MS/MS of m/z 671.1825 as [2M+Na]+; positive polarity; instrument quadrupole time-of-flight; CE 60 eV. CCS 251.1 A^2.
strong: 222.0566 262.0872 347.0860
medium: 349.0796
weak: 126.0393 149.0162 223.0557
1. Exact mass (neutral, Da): 324.0966
2. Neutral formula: C15H20N2O2S2
3. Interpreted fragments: 347.0860 C15H20N2NaO2S2+; 262.0872 C12H17NNaO2S+; 222.0566 C9H13NNaO2S+
4. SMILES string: Cc1cc(C)c(S(=O)(=O)NC(C)(C)c2nccs2)c(C)c1
